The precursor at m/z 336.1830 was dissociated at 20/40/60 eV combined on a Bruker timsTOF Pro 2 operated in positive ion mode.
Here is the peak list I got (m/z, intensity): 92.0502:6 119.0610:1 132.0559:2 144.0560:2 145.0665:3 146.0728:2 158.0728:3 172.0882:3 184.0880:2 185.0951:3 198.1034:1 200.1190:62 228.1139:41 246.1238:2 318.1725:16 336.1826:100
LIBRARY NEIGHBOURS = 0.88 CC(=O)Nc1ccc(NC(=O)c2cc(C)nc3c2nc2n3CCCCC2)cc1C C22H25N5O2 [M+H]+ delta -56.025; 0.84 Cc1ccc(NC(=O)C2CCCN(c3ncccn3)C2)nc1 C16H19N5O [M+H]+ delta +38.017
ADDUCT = [M+H]+
NEUTRAL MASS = 335.1746
FORMULA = C19H21N5O
FRAGMENTS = 318.1725 C19H20N5+, 228.1139 C13H14N3O+, 200.1190 C12H14N3+
SMILES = Cc1cc(C(=O)NCc2ccncc2)c2nc3n(c2n1)CCCCC3
